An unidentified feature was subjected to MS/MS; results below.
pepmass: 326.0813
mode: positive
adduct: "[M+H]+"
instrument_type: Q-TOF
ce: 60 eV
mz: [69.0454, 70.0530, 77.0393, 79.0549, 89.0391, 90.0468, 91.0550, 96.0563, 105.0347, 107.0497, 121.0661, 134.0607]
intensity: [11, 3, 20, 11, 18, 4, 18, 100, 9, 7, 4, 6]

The [M+H]+ assignment implies a neutral mass of 326.0813 - 1.0073 = 325.0740 Da.
Elemental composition C13H15N3O5S (+2.4 ppm, RDBE 8), picked from 76 formulas within 10 ppm.
So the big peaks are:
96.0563 C4H6N3+, loss of C9H10O5S
91.0550 C7H7+, loss of C6H9N3O5S; benzyl/tropylium
89.0391 C7H5+, loss of C6H11N3O5S
79.0549 C6H7+, loss of C7H9N3O5S
77.0393 C6H5+, loss of C7H11N3O5S; phenyl
Fragments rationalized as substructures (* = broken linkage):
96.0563 *Nc1cnn(C)c1
These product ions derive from COc1ccc(CC(=O)O)cc1S(=O)(=O)Nc1cnn(C)c1, molecular formula C13H15N3O5S.
